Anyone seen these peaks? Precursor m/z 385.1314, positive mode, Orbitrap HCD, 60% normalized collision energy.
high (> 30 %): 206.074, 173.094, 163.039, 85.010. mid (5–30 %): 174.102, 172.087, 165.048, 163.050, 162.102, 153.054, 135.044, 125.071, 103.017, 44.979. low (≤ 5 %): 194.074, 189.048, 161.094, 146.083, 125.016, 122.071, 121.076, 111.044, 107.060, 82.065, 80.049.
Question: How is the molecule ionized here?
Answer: [M+H]+
Question: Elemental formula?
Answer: C19H20N4O3S
Question: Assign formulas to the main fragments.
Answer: 206.074 C10H12N3S+, 163.039 C9H7O3+, 135.044 C8H7O2+, 103.017 C7H3O+, 80.049 C5H6N+
Question: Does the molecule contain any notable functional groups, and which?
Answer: ester, amide, methoxy, benzene ring, pyrazole, thiazole
Question: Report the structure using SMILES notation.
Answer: COC(=O)c1ccc(C(=O)NCCc2csc(-n3nc(C)cc3C)n2)cc1
